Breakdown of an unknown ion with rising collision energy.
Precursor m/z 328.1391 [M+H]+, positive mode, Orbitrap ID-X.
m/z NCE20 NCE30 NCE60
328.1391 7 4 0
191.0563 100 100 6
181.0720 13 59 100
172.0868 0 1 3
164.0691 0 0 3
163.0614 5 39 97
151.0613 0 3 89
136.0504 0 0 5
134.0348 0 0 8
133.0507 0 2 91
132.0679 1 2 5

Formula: C16H17N5O3
Smiles: CCOc1ccccc1NC(=O)Cn1cnc2c(cnn2C)c1=O
